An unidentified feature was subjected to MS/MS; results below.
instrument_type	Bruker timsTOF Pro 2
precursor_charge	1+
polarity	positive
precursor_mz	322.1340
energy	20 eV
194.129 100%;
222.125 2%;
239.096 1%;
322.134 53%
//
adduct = [M+H]+
precursor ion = C14H20N5O2S+
formula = C14H19N5O2S
groups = amide; tertiary amine; piperazine; thiazole
smiles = n1oc(CN2CCN(CC(=O)Nc3nccs3)CC2)cc1C
